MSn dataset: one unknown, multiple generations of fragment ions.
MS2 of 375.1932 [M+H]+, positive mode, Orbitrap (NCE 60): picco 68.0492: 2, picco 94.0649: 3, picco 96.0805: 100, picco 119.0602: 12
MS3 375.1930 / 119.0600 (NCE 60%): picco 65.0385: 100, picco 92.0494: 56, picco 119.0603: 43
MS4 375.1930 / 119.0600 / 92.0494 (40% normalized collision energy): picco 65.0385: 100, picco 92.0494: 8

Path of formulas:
C21H23N6O+, minus C14H16N4O gives C7H7N2+, minus CHN gives C6H6N+
Formula	C21H22N6O
Name	Glasdegib
Smiles	CN1CCC(NC(=O)Nc2ccc(C#N)cc2)CC1c1nc2ccccc2[nH]1
